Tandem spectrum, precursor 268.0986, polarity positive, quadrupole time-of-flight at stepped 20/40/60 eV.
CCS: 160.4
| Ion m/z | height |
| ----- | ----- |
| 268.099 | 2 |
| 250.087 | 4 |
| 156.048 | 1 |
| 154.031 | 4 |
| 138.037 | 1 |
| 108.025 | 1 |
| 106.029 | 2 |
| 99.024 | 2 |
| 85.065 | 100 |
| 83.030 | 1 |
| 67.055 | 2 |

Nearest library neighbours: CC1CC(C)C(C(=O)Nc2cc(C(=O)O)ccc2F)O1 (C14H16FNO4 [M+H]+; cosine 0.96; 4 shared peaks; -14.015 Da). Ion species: [M+H]+. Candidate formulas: C13H14FNO4 (+2.4 ppm), C7H15FN5O3P (+6.3 ppm), C14H15F2NS (+7.5 ppm), C8H17N3O5S (+9.1 ppm), C11H14ClN5O (+9.9 ppm); 20 CHNOPSFCl formulas within 10 ppm. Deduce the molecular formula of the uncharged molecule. C13H14FNO4. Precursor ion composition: C13H15FNO4+. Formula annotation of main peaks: 250.087 C13H13FNO3+, 154.031 C7H5FNO2+, 85.065 C5H9O+. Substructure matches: carboxylic acid; amide; benzene ring; aryl fluoride. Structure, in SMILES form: O=C(O)c1ccc(F)c(NC(=O)C2CCCCO2)c1. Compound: 4-fluoro-3-(oxane-2-amido)benzoic acid.
